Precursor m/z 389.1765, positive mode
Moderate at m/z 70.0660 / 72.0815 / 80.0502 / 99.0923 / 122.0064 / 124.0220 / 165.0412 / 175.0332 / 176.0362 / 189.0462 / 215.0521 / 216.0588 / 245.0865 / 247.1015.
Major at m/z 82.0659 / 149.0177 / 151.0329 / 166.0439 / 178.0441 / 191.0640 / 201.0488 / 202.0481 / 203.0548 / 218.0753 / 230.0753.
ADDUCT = [M+H]+
FORMULA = C18H24N6O2S
PRECURSOR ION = C18H25N6O2S+
FRAGMENTS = 218.0753 C11H12N3S+, 201.0488 C11H9N2S+, 149.0177 C7H5N2S+
GROUPS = amide; urea; piperidine; pyrrolidine; thiophene; pyrimidine
SMILES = CCCC(NC(N)=O)C(=O)N1CC2C(C1)C2Nc1ncnc2scc(C)c12
INSTRUMENT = Bruker timsTOF Pro 2
COLLISION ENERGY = 60 eV
CCS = 194.0
